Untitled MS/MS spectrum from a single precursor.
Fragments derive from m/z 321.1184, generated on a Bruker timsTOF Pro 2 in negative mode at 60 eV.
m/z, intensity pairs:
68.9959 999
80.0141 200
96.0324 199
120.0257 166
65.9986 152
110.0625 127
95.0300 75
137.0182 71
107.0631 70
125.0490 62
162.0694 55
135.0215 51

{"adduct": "[M-H]-", "formula": "C12H17F3N4O3", "smiles": "n1c(C)noc1C1CN(CC(=O)NCC(F)(F)F)CC(C)O1", "name": "2-[(2R,6R)-2-methyl-6-(3-methyl-1,2,4-oxadiazol-5-yl)morpholin-4-yl]-N-(2,2,2-trifluoroethyl)acetamide"}
